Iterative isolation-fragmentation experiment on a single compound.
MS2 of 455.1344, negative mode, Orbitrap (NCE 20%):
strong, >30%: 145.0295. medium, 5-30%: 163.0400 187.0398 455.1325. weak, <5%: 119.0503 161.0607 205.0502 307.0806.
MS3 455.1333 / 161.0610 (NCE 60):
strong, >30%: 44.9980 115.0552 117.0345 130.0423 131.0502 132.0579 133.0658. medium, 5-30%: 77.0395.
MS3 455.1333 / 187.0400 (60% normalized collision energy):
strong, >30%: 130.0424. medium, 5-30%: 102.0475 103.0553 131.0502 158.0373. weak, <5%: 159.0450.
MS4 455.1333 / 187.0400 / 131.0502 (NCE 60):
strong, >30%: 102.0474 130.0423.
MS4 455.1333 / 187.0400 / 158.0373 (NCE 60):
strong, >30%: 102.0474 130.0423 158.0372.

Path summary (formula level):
C24H23O9-, minus C14H14O7 gives C10H9O2-
C24H23O9-, minus C13H16O6 gives C11H7O3-, minus C2O2 gives C9H7O-
C24H23O9-, minus C13H16O6 gives C11H7O3-, minus CHO gives C10H6O2-
1. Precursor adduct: [M-H]-
2. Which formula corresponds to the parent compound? C24H24O9
3. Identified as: 1-O-Cinnamoyl-6-O-p-coumaroyl-b-D-glucopyranose
4. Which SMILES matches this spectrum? OC1C(OC(=O)C=Cc2ccccc2)OC(COC(=O)C=Cc2ccc(O)cc2)C(O)C1O
